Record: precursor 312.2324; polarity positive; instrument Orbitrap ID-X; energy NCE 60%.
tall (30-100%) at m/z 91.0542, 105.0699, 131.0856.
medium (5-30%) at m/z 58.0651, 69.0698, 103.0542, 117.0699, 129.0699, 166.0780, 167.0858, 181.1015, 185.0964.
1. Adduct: [M+H]+
2. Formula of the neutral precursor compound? C21H29NO
3. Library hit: 6-(dimethylamino)-3-methyl-1,2-diphenyl-3-hexanol
4. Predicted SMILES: CN(C)CCCC(C)(O)C(Cc1ccccc1)c1ccccc1
